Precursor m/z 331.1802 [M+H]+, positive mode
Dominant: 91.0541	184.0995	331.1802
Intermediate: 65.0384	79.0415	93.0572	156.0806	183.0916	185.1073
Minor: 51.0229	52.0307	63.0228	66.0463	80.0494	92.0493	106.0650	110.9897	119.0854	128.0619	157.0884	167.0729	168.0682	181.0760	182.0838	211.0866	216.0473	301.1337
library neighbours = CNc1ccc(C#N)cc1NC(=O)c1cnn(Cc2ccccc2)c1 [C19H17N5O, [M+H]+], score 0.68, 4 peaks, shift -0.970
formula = C22H22N2O
fragments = 184.0995 C12H12N2+, 91.0541 C7H7+, 79.0415 C5H5N+
diagnostic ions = 91.0541 = benzyl/tropylium
smiles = c1cc(Cc2ccc(NC(=O)C(CC)c3ccccc3)cc2)ccn1
instrument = Orbitrap ID-X, MSn scans merged into one pseudo-MS2
collision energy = stepped or merged NCE 20/40/60
